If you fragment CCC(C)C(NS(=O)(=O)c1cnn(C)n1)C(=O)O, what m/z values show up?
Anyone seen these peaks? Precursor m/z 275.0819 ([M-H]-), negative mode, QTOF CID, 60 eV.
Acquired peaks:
peak_mz	61.971	63.963	77.966	79.982	82.042
norm. int.	0.056	0.089	0.456	1.000	0.124
Collision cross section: 159.1
